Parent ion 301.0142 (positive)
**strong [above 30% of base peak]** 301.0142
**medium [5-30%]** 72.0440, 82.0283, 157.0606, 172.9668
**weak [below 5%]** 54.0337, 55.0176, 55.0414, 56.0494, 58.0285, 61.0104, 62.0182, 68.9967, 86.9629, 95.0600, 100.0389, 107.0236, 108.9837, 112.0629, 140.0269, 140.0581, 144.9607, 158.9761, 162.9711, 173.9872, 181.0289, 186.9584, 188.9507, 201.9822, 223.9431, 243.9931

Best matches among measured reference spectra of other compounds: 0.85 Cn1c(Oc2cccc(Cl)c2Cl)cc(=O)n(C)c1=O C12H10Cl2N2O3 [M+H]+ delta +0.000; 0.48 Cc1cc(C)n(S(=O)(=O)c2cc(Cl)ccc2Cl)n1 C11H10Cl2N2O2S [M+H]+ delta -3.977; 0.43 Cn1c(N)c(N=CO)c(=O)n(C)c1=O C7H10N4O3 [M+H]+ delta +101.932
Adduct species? [M+H]+
What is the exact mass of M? 300.0068
Write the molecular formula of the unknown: C12H10Cl2N2O3
Assign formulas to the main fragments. 157.0606 C6H9N2O3+; 108.9837 C6H2Cl+
What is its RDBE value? 8
Tentative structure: Cn1c(Oc2ccc(Cl)c(Cl)c2)cc(=O)n(C)c1=O
Instrument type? Orbitrap ID-X
Energy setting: stepped or merged NCE 20/60
